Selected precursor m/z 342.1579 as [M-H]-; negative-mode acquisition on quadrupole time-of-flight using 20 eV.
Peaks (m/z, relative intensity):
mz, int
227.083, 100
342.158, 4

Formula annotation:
C17H21N5O3
Precursor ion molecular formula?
C17H20N5O3-
Identify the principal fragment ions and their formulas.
227.083 C13H11N2O2-
What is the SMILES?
C1CN(C(=O)C(CC)NC(=O)c2ccccc2-n2ccnn2)CCO1
Compound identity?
N-[1-(morpholin-4-yl)-1-oxobutan-2-yl]-2-(1H-1,2,3-triazol-1-yl)benzamide
